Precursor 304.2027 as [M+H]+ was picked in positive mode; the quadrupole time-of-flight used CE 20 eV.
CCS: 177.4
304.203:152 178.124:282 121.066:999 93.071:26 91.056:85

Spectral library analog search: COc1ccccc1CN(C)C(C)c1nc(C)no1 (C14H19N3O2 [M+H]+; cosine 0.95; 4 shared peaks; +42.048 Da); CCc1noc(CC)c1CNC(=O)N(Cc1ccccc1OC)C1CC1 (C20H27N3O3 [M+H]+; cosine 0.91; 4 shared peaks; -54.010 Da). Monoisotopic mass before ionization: 303.1947. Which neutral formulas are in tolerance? C14H26FN3O3 (-1.3 ppm), C17H25N3O2 (+2.5 ppm), C12H26ClN7 (+5.3 ppm), C12H25F4N3O (+6.8 ppm); 10 CHNOPSFCl formulas within 10 ppm. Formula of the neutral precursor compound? C17H25N3O2. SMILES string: CC(C)(C)c1nc(C(C)(C)NCc2ccccc2OC)no1. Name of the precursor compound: [2-(5-tert-butyl-1,2,4-oxadiazol-3-yl)propan-2-yl][(2-methoxyphenyl)methyl]amine.
